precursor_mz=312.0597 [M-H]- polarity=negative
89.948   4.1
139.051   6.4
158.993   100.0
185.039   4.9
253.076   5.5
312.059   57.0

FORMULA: C11H15N5O2S2
PRECURSOR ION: C11H14N5O2S2-
FRAGMENTS: 185.039 C7H9N2O2S-; 139.051 C6H7N2O2-
SMILES: N(CC)c1nnc(SCc2cc(=O)n(C)c(=O)n2C)s1
NAME: 6-({[5-(ethylamino)-1,3,4-thiadiazol-2-yl]sulfanyl}methyl)-1,3-dimethyl-1,2,3,4-tetrahydropyrimidine-2,4-dione
INSTRUMENT: Bruker timsTOF Pro 2
COLLISION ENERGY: 20/40/60 eV combined
CCS: 169.9
